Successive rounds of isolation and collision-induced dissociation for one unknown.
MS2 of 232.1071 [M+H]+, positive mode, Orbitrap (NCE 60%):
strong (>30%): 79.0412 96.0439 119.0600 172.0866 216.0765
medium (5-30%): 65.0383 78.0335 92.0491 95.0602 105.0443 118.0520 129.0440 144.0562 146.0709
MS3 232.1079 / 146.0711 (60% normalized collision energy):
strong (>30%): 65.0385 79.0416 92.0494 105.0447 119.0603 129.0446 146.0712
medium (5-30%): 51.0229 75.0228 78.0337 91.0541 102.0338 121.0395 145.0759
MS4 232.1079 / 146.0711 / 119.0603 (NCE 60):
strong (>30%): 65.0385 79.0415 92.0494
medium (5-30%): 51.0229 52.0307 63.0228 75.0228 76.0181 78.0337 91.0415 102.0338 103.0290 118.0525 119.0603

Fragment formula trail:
C12H14N3O2+, minus C4H6O2 gives C8H8N3+, minus CHN gives C7H7N2+
Question: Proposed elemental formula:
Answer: C12H13N3O2
Question: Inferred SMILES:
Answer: CC(C)c1cc(C(=O)O)nn1-c1ccncc1
